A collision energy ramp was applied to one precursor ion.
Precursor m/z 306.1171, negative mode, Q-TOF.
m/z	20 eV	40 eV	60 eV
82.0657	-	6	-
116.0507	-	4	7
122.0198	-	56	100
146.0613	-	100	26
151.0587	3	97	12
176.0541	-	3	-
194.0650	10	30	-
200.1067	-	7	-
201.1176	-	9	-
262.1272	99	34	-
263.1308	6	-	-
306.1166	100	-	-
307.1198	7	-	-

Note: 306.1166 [C16H20NO3S-] is the top peak at low CE, replaced by 122.0198 [C7H6S-] once the energy is high.
Precursor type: [M-H]-
Neutral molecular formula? C16H21NO3S
Identify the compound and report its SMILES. CCSCc1ccc(C(=O)N2CCC(C)(C(=O)O)C2)cc1
